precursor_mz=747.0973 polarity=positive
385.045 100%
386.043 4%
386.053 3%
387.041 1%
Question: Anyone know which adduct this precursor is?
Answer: [2M+Na]+
Question: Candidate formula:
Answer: C14H13F3N2O4S
Question: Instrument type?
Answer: Bruker timsTOF Pro 2
Question: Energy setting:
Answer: 40 eV
Question: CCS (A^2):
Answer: 232.2
